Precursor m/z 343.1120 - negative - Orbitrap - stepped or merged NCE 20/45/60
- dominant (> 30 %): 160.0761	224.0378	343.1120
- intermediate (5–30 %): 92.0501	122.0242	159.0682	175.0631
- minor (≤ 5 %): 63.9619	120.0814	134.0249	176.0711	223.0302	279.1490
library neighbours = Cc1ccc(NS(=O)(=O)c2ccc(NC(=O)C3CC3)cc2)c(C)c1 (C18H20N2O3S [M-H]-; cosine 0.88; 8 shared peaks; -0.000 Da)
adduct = [M-H]-
formula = C18H20N2O3S
fragments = 224.0378 C10H10NO3S-; 160.0761 C10H10NO-; 159.0682 C10H9NO-
smiles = Cc1cccc(C)c1NS(=O)(=O)c1ccc(NC(=O)C2CC2)cc1
